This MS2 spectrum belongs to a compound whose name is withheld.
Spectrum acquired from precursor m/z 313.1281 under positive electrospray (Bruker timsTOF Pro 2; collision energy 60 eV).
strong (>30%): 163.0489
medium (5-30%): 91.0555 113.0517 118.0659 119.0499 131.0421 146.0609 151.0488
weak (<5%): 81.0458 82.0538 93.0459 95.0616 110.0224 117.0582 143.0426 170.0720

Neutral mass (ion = [M+H]+): 313.1281 - 1.0073 = 312.1208 Da.
formula_candidates=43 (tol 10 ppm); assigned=C14H15F3N4O; error=+3.3 ppm; rdbe=8
Fragment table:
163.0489 C6H6F3N2+, loss of C8H10N2O
151.0488 C5H6F3N2+, loss of C9H10N2O
146.0609 C9H8NO+, loss of C5H8F3N3
119.0499 C8H7O+, loss of C6H9F3N4
82.0538 C4H6N2+, loss of C10H10F3N2O
Interpreted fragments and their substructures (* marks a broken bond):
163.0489 *Cc1nccn1CC(F)(F)F
151.0488 *c1nccn1CC(F)(F)F
146.0609 *CNc1c(C)cccc1C(*)=O
119.0499 *C(=O)c1cccc(C)c1*
Correct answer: Cc1cccc(C(N)=O)c1NCc1nccn1CC(F)(F)F with formula C14H15F3N4O
